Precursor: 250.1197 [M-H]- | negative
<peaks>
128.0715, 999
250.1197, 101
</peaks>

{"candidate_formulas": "C12H17N3O3 (-0.1 ppm), C10H19F2N3S (+0.8 ppm), C9H18FN3O4 (-4.6 ppm); 9 CHNOPSFCl formulas within 10 ppm", "formula": "C12H17N3O3", "fragments": "128.0715 C6H10NO2-", "groups": "carboxylic acid, amide, pyrazole", "smiles": "Cn1cc(CC(=O)NC(CC2CC2)C(=O)O)cn1", "name": "3-cyclopropyl-2-[2-(1-methyl-1H-pyrazol-4-yl)acetamido]propanoic acid", "instrument": "Bruker timsTOF Pro 2", "collision_energy": "20 eV", "ccs": "173.6"}
